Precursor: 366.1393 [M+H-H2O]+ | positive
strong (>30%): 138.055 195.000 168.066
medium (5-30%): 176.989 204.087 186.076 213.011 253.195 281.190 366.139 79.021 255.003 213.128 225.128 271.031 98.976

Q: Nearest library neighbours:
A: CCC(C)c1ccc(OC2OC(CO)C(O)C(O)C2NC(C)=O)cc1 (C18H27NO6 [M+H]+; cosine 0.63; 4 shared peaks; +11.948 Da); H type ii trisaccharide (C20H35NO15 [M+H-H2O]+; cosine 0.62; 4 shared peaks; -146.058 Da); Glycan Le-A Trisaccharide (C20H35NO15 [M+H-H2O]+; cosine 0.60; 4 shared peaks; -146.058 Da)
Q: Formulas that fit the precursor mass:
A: C14H25NO11 (-0.4 ppm), C17H28Cl2FNO3 (-1.1 ppm), C11H25F4N5OS2 (-2.8 ppm), C26H22ClN (-3.9 ppm); 47 CHNOPSFCl formulas within 5 ppm
Q: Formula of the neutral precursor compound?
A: C14H25NO11
Q: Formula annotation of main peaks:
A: 204.087 C8H14NO5+, 186.076 C8H12NO4+, 168.066 C8H10NO3+, 138.055 C7H8NO2+
Q: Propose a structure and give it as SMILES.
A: CC(=O)NC1C(O)OC(CO)C(OC2OC(CO)C(O)C(O)C2O)C1O
Q: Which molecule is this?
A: N-acetyllactosamine
Q: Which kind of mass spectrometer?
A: Orbitrap ID-X
Q: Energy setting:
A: NCE 20
